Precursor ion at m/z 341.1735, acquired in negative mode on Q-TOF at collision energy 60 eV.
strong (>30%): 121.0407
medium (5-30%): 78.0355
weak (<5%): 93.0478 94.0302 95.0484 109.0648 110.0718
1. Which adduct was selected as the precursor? [M-H]-
2. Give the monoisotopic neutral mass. 342.1804
3. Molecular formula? C17H22N6O2
4. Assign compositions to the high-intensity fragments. 121.0407 C6H5N2O-; 93.0478 C5H5N2-; 78.0355 C5H4N-
5. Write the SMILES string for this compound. Cc1cc(N2CCCC(NC(=O)c3ccc(C(N)=O)nc3)C2)n(C)n1
